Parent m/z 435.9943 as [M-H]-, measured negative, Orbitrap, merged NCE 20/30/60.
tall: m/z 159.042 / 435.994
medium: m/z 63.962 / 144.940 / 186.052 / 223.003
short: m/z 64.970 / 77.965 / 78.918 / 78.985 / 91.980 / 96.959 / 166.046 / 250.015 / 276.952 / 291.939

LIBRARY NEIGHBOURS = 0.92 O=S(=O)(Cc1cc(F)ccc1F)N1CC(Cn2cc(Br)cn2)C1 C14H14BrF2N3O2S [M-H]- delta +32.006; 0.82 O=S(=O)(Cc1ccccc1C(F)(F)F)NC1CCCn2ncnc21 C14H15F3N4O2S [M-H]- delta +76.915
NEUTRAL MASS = 437.0020
FORMULA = C15H15BrF3N3O2S
FRAGMENTS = 77.965 NO2S-, 64.970 HO2S-, 63.962 O2S-
SMILES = O=S(=O)(Cc1ccc(C(F)(F)F)cc1)N1CC(Cn2cc(Br)cn2)C1
